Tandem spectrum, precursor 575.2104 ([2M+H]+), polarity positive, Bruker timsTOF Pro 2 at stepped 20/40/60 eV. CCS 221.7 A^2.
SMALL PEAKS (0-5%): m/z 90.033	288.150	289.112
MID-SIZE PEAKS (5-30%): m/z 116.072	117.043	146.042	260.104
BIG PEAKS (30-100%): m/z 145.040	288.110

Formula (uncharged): C13H13N5O3. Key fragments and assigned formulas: 288.110 C13H14N5O3+; 116.072 C5H10NO2+. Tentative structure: O=C(O)C1CCN(C(=O)c2ccc(-n3cnnn3)cc2)C1.
